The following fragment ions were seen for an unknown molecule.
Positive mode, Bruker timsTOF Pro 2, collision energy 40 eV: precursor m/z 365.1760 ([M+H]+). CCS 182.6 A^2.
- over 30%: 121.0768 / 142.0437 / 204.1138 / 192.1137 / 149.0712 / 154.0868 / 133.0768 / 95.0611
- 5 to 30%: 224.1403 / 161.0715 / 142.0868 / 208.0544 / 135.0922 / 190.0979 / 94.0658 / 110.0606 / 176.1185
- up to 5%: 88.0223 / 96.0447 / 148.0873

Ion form [M+H]+; neutral M computed as 365.1760 - 1.0073 = 364.1687.
Formula: C16H24N6O2S, +1.6 ppm, RDBE 8 (one of 71 candidates at 10 ppm).
Observed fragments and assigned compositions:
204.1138 C11H14N3O+, loss of C5H11N3OS
192.1137 C10H14N3O+, loss of C6H11N3OS
154.0868 C8H12NO2+, loss of C8H13N5S
149.0712 C8H9N2O+, loss of C8H16N4OS
142.0437 C5H8N3S+, loss of C11H17N3O2
133.0768 C8H9N2+, loss of C8H16N4O2S
121.0768 C7H9N2+, loss of C9H16N4O2S
Taken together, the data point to CCc1nsc(NCC2CC(=O)N(CCOC)C2c2cnn(C)c2)n1 (C16H24N6O2S).
Note: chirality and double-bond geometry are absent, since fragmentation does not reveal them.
